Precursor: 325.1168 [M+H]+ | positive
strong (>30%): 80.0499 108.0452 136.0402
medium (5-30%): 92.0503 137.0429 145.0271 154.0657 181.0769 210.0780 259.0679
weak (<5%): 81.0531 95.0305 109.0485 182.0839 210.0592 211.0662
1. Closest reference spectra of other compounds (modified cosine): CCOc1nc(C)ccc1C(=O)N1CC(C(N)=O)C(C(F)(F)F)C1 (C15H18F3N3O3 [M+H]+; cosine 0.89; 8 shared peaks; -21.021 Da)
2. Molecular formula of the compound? C16H15F3N2O2
3. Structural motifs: amide; benzene ring; pyridine; trifluoromethyl
4. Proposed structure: CCOc1nc(C)ccc1C(=O)Nc1ccccc1C(F)(F)F
5. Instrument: Bruker timsTOF Pro 2
6. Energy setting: 60 eV
7. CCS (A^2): 169.6
